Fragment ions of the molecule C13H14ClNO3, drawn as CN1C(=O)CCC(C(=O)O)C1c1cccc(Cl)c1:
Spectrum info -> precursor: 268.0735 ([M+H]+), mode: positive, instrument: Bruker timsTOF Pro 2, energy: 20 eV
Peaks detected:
strong (>30%): 219.021 [C12H8ClO2+] 268.074 [C13H15ClNO3+]
medium (5-30%): 177.011 [C10H6ClO+] 191.026 [C11H8ClO+] 222.068 [C12H13ClNO+] 224.085 [C12H15ClNO+] 250.064 [C13H13ClNO2+]
weak (<5%): 125.017 [C7H6Cl+] 151.030 [C9H8Cl+]
CCS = 159.8
